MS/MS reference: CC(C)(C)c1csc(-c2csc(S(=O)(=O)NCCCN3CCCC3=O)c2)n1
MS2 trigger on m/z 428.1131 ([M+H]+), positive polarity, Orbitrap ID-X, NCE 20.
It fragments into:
125.1070 (9, C7H13N2+), 126.0910 (5, C7H12NO+), 224.0561 (12, C11H14NS2+), 428.1126 (100, C18H26N3O3S3+)
